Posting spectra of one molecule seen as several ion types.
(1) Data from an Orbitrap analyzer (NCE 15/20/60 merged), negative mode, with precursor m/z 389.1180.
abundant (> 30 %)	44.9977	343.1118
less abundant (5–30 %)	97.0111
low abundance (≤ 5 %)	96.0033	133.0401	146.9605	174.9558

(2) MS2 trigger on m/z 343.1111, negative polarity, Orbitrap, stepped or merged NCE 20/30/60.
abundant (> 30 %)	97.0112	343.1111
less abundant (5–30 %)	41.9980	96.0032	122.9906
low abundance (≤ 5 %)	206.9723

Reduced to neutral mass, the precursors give 344.1198 from 389.1180 as [M+HCOO]-; 344.1184 from 343.1111 as [M-H]-.
Formula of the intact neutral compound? C18H20N2O3S
Main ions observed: from the [M+HCOO]- precursor, 343.1118 C18H19N2O3S-; 97.0111 C5H5S-
In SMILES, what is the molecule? COc1ccc(N2CC(CNC(=O)Cc3cccs3)CC2=O)cc1
